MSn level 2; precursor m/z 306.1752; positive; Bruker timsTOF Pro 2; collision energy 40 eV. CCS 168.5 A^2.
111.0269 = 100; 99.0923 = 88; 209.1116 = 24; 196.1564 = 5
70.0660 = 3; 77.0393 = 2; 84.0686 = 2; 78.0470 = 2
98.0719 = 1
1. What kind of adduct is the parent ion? [M+H]+
2. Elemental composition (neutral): C15H23N5S
3. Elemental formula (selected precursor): C15H24N5S+
4. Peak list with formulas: 209.1116 C11H17N2S+; 196.1564 C9H18N5+; 111.0269 C6H7S+; 99.0923 C5H11N2+; 70.0660 C4H8N+
5. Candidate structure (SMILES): Cc1nnc(CN2CCN(C(C)c3ccsc3)CC2)n1C
6. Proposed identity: 1-[(4,5-dimethyl-4H-1,2,4-triazol-3-yl)methyl]-4-[1-(thiophen-3-yl)ethyl]piperazine
